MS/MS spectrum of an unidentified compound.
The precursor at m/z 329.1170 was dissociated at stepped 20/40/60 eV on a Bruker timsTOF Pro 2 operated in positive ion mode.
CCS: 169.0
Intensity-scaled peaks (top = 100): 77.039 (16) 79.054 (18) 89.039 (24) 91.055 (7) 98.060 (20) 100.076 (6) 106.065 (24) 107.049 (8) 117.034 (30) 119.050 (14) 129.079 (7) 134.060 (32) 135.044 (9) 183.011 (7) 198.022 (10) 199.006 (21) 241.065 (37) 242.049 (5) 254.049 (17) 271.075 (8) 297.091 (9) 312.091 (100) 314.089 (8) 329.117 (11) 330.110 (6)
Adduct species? [M+H]+. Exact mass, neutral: 328.1093. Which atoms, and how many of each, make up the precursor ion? C14H21N2O5S+. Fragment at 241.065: C10H13N2O3S+. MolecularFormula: C14H20N2O5S. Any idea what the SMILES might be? COCC1CN(S(=O)(=O)c2ccc(C)c(C(N)=O)c2)CCO1.
